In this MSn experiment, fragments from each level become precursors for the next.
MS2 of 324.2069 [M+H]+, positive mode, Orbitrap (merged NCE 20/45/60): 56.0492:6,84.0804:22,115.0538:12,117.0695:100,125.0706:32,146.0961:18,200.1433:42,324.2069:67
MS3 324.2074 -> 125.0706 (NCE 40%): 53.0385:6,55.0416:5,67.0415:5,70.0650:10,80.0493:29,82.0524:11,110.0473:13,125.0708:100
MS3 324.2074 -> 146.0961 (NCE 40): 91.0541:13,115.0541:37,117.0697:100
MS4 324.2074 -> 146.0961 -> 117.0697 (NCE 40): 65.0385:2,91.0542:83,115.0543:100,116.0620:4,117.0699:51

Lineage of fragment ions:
C20H26N3O+ -(C14H17N)-> C6H9N2O+
C20H26N3O+ -(C10H14N2O)-> C10H12N+ -(CH3N)-> C9H9+
{"formula": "C20H25N3O", "smiles": "c1cccc2c1CC(N1CCC(Oc3ncc(CC)cn3)CC1)C2", "name": "2-{[1-(2,3-dihydro-1H-inden-2-yl)piperidin-4-yl]oxy}-5-ethylpyrimidine"}
